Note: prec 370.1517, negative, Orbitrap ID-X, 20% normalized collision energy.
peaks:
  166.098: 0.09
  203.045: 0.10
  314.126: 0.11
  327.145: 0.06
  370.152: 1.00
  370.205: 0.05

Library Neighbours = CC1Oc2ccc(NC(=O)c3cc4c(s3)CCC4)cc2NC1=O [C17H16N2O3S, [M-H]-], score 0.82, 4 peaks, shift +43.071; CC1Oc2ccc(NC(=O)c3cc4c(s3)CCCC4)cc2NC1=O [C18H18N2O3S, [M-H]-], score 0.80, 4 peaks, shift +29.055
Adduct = [M-H]-
Candidate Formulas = C18H21N5O4 (-1.0 ppm), C13H22ClN9O2 (+1.3 ppm), C14H28F2N3O2PS (-4.9 ppm); 35 CHNOPSFCl formulas within 5 ppm
Formula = C18H21N5O4
Smiles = Cc1noc(C2CCN(C(=O)Nc3ccc4c(c3)NC(=O)C(C)O4)CC2)n1
